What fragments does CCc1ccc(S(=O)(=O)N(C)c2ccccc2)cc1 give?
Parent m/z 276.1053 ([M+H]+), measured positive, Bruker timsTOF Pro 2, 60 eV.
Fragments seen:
strong (>30%): 106.066 [C7H8N+] 77.039 [C6H5+]
medium (5-30%): 93.059 [C6H7N+]
weak (<5%): 153.058 107.077 79.057
